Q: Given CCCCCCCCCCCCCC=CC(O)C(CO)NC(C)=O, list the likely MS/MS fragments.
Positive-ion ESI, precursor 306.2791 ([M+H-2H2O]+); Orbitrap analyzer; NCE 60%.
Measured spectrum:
82.065:100 96.081:24 95.073:20 264.270:19 79.054:16 57.070:9 67.054:9
